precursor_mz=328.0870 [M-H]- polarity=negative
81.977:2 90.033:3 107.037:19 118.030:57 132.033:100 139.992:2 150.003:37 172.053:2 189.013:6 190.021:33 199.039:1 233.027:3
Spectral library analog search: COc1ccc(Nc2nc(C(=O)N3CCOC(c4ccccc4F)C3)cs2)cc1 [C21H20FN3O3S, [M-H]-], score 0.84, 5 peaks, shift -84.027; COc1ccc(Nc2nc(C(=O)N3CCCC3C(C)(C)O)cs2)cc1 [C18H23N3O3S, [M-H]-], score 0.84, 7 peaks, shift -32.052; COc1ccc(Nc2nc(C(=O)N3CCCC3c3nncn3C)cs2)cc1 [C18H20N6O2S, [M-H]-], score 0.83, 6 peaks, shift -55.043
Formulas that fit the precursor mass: C15H15N5O2S (-1.1 ppm), C14H20ClN3O2S (-6.7 ppm), C9H13FN9O2P (+8.8 ppm), C10H21ClFN5S2 (+9.7 ppm); 58 CHNOPSFCl formulas within 10 ppm
Neutral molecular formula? C15H15N5O2S
Give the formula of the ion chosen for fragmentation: C15H14N5O2S-
Fragmentation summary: 233.027 C10H7N3O2S-, 189.013 C9H5N2OS-
Which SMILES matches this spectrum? COc1ccc(Nc2nc(C(=O)NCc3ncc[nH]3)cs2)cc1
Instrument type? Bruker timsTOF Pro 2
Collision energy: 60 eV
CCS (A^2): 190.8
